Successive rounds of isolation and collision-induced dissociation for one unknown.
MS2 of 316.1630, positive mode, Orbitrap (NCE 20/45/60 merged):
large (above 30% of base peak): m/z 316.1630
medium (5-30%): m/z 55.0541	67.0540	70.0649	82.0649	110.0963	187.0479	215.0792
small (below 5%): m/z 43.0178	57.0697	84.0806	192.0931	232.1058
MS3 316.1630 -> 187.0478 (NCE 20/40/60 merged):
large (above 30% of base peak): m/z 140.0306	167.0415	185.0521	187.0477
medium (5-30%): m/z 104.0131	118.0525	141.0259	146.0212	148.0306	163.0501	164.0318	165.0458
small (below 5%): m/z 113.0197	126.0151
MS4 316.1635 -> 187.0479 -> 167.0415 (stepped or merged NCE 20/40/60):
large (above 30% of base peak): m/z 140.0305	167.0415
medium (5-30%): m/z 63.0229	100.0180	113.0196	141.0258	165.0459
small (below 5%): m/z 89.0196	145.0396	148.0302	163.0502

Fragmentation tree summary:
C15H21F3N3O+ -(C7H15NO)-> C8H6F3N2+ -(FH)-> C8H5F2N2+
adduct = [M+H]+
formula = C15H20F3N3O
smiles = FC(F)(F)c1cccnc1NC1CCN(C2CCOCC2)C1
